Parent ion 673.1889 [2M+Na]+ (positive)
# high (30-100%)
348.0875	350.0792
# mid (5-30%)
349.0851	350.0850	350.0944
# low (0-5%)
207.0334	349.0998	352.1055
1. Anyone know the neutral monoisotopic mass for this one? 325.0982
2. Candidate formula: C18H16ClN3O
3. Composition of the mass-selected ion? C36H32Cl2N6NaO2+
4. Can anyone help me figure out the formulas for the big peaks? 348.0875 C18H16ClN3NaO+
5. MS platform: Bruker timsTOF Pro 2
6. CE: 40 eV
